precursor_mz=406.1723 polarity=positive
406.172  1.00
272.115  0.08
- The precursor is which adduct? [M+H]+
- How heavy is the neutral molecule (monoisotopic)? 405.1648
- Possible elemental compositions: C18H23N5O6 (+0.5 ppm), C18H29ClFN3O2S (-0.7 ppm), C20H33Cl2NOS (-2.4 ppm), C11H20F5N9O2 (-2.4 ppm), C16H28N3O7P (-3.6 ppm); 58 CHNOPSFCl formulas within 5 ppm
- What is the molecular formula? C18H23N5O6
- Hydrogen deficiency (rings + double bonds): 10
- NP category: Alkaloids / Pseudoalkaloids
- Any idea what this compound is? Roseoflavin
- SMILES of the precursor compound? Cc1cc2nc3c(=O)[nH]c(=O)nc-3n(CC(O)C(O)C(O)CO)c2cc1N(C)C
- Which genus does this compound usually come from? Streptomyces
- Which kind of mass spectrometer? Orbitrap ID-X
- Which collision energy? 20% (normalized)
